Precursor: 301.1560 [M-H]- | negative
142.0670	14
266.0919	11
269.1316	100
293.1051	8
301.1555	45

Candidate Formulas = C17H22N2O3 (+0.8 ppm), C12H22F4N2O2 (+5.1 ppm), C17H25ClF2 (+6.6 ppm), C13H18N8O (+9.7 ppm); 21 CHNOPSFCl formulas within 10 ppm
Formula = C17H22N2O3
Fragments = 269.1316 C16H17N2O2-, 142.0670 C10H8N-
Smiles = c12ccc(C)nc1ccc(C(=O)NC(C)(CCO)COC)c2
Instrument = Bruker timsTOF Pro 2
Collision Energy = 20 eV
Ccs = 179.4
